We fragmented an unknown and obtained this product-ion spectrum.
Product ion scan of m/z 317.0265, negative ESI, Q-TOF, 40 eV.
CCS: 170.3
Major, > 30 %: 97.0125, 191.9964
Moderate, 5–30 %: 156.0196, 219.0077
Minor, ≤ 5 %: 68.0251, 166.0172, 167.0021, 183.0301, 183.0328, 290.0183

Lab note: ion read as [M-H]-, so M = 317.0265 + 1.0073 = 318.0338 Da.
Accurate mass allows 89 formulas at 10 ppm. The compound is C14H11ClN4OS (-1.4 ppm, 11 rings plus double bonds).
Formulas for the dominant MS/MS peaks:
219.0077 C9H4ClN4O-, loss of C5H6S
97.0125 C5H5S-, loss of C9H5ClN4O
All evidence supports C14H11ClN4OS with the connectivity Cc1ccc(C(=O)Nc2cc(Cl)ccc2-n2cncn2)s1.
